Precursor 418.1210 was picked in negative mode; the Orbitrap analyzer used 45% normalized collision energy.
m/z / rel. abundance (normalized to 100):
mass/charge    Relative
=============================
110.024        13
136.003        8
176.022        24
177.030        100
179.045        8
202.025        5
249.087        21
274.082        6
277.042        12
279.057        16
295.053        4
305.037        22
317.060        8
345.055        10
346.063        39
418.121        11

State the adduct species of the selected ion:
[M-H]-
State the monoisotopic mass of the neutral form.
419.1293
Anyone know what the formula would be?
C20H19F2N3O5
Which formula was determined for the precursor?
C20H18F2N3O5-
Fragment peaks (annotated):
249.087 C12H13N2O4-; 179.045 C8H7N2O3-; 177.030 C8H5N2O3-; 176.022 C8H4N2O3-; 110.024 C5H4NO2-
Which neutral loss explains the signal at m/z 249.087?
C8H5F2NO
Unsaturation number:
12
What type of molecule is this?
Pyridines and derivatives / Pyridinecarboxylic acids and derivatives
In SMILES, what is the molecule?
CC1CCOC2Cn3cc(C(=O)NCc4ccc(F)cc4F)c(=O)c(O)c3C(=O)N12
Identify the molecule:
Dolutegravir
